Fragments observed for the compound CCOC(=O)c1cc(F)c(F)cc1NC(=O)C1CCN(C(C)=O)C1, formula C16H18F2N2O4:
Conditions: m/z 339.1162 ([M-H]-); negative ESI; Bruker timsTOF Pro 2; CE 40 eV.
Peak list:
128.0317 42 C6H4F2N-
178.0474 21 C10H6F2N-
205.0591 43 C11H7F2N2-
207.0744 100 C11H9F2N2-
208.0701 10
223.0691 15 C11H9F2N2O-
225.0849 35 C11H11F2N2O-
233.0540 44 C12H7F2N2O-
249.0839 15 C13H11F2N2O-
251.0643 15 C12H9F2N2O2-
265.0793 8 C13H11F2N2O2-
291.0785 9 C14H12FN2O4-
Collision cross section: 176.8
